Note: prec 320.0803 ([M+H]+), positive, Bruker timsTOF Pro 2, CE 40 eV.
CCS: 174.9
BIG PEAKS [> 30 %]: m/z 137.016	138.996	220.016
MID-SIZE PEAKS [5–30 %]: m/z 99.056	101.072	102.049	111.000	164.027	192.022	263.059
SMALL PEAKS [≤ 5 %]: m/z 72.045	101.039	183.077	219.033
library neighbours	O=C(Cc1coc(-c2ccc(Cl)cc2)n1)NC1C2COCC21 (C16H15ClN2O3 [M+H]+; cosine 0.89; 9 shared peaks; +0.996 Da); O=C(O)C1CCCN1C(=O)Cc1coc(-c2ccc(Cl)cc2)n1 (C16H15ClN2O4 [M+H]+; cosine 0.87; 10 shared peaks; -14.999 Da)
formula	C15H14ClN3O3
precursor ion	C15H15ClN3O3+
fragments	220.016 C11H7ClNO2+, 192.022 C10H7ClNO+, 164.027 C9H7ClN+, 111.000 C6H4Cl+, 101.072 C4H9N2O+
smiles	C1(=O)CN(C(=O)Cc2coc(-c3ccc(Cl)cc3)n2)CCN1
